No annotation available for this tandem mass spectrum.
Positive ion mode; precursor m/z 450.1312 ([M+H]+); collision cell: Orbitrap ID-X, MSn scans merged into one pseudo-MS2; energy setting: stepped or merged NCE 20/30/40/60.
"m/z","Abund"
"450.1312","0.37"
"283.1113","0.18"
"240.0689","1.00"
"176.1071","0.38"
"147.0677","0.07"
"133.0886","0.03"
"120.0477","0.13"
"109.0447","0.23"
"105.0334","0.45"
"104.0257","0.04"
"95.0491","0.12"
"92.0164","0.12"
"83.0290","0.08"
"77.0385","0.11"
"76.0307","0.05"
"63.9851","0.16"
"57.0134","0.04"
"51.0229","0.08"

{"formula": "C21H24FN3O3S2", "smiles": "CCN(CC)S(=O)(=O)c1ccc(C(=O)N2CCN=C2SCc2cccc(F)c2)cc1"}
